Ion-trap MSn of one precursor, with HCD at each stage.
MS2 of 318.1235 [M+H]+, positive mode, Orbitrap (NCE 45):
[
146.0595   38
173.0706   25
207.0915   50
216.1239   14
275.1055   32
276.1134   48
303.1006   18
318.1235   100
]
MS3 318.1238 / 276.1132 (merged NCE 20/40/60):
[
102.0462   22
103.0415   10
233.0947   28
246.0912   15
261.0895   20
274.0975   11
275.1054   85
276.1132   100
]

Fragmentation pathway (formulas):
C19H16N3O2+, minus C2H2O gives C17H14N3O+
Which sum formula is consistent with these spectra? C19H15N3O2. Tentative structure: COc1cccc(-c2cc3nc(-c4ccccc4)cc(=O)n3[nH]2)c1.
